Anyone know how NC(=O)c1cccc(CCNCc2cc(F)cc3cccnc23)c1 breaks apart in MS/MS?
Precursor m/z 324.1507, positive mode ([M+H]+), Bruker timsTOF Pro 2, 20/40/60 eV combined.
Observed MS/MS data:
{"MZ": [133.0457, 134.0418, 140.0505, 159.0486, 160.0566, 307.1245, 324.1511],
 "y": [0.110, 0.047, 0.073, 0.041, 1.000, 0.060, 0.388],
 "assignment": ["", "", "", "C10H6FN+", "C10H7FN+", "C19H16FN2O+", "C19H19FN3O+"]}
